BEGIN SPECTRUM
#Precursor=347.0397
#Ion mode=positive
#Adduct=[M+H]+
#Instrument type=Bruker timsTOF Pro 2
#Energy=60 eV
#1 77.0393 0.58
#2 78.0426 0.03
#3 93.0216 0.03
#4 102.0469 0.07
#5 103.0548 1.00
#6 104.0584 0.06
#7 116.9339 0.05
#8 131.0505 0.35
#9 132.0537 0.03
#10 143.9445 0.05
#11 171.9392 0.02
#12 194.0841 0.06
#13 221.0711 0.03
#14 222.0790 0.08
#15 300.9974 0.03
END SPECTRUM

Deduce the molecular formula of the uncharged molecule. C16H15BrN2O2
What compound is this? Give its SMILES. C=Cc1ccc(C(=O)Nc2cn(CC)cc(Br)c2=O)cc1
